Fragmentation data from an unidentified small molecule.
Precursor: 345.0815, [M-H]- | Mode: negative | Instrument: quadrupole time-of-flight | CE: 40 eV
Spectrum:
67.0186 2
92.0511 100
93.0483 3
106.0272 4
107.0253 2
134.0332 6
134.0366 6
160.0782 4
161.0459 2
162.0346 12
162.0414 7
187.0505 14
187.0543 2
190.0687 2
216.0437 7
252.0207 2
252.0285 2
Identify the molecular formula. C18H16ClFN2O2. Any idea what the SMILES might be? O=C(Nc1ccccc1)C1CCCN1C(=O)c1ccc(F)cc1Cl.
